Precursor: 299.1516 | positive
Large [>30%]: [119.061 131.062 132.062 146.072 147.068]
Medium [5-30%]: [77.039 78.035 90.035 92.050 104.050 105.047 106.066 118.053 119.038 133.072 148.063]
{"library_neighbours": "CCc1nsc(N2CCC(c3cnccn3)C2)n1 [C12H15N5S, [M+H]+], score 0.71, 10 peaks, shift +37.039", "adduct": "[M+H]+", "formula": "C16H18N4O2", "precursor_ion": "C16H19N4O2+", "smiles": "Cc1noc(C)c1Cc1nc(-c2ccc(N(C)C)cc2)no1", "name": "4-{5-[(3,5-dimethyl-1,2-oxazol-4-yl)methyl]-1,2,4-oxadiazol-3-yl}-N,N-dimethylaniline", "instrument": "Bruker timsTOF Pro 2", "collision_energy": "60 eV", "ccs": "184.6"}
